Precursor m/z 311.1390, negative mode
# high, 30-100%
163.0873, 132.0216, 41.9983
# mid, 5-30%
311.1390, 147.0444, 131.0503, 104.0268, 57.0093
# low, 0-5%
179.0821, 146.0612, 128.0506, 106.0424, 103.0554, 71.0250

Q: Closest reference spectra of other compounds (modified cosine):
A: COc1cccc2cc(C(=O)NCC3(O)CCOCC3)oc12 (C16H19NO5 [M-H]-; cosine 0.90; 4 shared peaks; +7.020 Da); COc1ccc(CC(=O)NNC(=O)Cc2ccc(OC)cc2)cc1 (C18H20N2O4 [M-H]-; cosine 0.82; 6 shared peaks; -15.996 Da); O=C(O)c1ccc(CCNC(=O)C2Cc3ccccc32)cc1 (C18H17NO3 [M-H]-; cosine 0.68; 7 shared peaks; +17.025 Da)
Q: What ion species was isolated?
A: [M-H]-
Q: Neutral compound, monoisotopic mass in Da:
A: 312.1474
Q: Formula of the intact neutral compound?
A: C18H20N2O3
Q: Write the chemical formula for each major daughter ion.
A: 179.0821 C9H11N2O2-, 163.0873 C9H11N2O-, 147.0444 C9H7O2-, 132.0216 C8H4O2-, 131.0503 C9H7O-, 104.0268 C7H4O-, 57.0093 CHN2O-, 41.9983 CNO-
Q: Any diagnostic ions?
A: 41.9983 = cyanate
Q: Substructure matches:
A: amide, methoxy, benzene ring
Q: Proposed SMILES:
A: c1cc(OC)ccc1CC(=O)NNC(=O)CCc1ccccc1
Q: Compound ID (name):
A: N'-[(4-methoxyphenyl)acetyl]-3-phenylpropanohydrazide
Q: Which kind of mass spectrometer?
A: Orbitrap ID-X, MSn scans merged into one pseudo-MS2
Q: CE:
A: NCE 20/30/40/60 merged
